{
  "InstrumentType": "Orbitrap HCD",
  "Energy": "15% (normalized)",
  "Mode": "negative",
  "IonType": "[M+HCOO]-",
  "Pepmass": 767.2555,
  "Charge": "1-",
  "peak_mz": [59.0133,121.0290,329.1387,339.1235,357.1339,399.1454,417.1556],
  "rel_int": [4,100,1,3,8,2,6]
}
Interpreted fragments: 121.0290 C7H5O2-; 59.0133 C2H3O2-. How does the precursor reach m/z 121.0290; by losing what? C32H38O14. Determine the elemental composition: C38H42O14. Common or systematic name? Kansuinine B. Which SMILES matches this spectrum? C=C1C(OC(=O)c2ccccc2)C(O)C(=O)C(C)(C)C2OC2C(C)C(=O)C2(OC(C)=O)C(C1OC(=O)c1ccccc1)C(OC(C)=O)C(C)(O)C2O.
